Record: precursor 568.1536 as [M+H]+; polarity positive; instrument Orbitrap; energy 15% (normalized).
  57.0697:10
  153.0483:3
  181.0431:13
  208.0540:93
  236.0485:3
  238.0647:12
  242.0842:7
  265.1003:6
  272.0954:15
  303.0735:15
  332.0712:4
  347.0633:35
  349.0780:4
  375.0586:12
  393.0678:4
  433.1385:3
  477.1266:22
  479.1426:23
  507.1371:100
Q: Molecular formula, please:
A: C23H29N5O8S2
Q: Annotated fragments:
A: 507.1371 C22H27N4O6S2+, 479.1426 C21H27N4O5S2+, 477.1266 C21H25N4O5S2+, 347.0633 C15H15N4O2S2+, 208.0540 C9H10N3OS+
Q: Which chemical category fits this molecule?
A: Organoheterocyclic compounds > Lactams > Beta lactams
Q: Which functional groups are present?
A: ester, amide, lactam, carbamate, thioether, thiazole
Q: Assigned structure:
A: CCC=C(C(=O)NC1C(=O)N2C(C(=O)OCOC(=O)C(C)(C)C)=C(COC(N)=O)CSC12)c1csc(N)n1
Q: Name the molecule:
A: Cefcapene pivoxil
